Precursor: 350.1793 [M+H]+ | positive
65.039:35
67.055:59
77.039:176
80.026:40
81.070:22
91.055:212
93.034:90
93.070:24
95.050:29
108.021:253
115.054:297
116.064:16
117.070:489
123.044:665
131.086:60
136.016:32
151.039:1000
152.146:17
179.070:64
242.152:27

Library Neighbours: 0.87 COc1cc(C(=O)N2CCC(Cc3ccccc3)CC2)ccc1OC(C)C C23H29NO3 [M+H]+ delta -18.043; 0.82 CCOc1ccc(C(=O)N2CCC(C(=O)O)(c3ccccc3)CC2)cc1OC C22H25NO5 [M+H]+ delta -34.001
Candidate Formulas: C9H23ClF3N9 (+0.9 ppm), C19H27NO3S (+2.5 ppm), C11H24ClN9O2 (-6.1 ppm), C17H26F3NOS (+9.5 ppm); 39 CHNOPSFCl formulas within 10 ppm
Formula: C19H27NO3S
Fragments: 131.086 C10H11+; 117.070 C9H9+; 115.054 C9H7+; 93.034 C6H5O+; 77.039 C6H5+
Rdbe: 7
Smiles: CC(C)(C)c1ccc(C2(C(=O)NCC3CCS(=O)(=O)C3)CC2)cc1
Instrument: Bruker timsTOF Pro 2
Collision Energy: 60 eV
Ccs: 191.5
